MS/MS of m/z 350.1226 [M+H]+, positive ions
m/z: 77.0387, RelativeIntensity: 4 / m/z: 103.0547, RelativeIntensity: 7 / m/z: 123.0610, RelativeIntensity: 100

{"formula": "C18H20FNO3S", "diagnostic_ions": "77.0387 = phenyl", "groups": "amide; sulfone; benzene ring; aryl fluoride", "smiles": "CCS(=O)(=O)c1cccc(CC(=O)NCc2ccc(C)c(F)c2)c1", "instrument": "Bruker timsTOF Pro 2", "collision_energy": "40 eV", "ccs": "185.6"}
